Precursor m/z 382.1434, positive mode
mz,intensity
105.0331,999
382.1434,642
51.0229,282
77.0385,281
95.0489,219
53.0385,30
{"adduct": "[M+H]+", "formula": "C25H19NO3", "fragments": "105.0331 C7H5O+, 95.0489 C6H7O+, 77.0385 C6H5+", "smiles": "O=C(Oc1c(-c2ccccc2)c(=O)n2c3c(cccc13)CCC2)c1ccccc1", "instrument": "Orbitrap ID-X, MSn scans merged into one pseudo-MS2", "collision_energy": "merged NCE 20/30/40/60"}
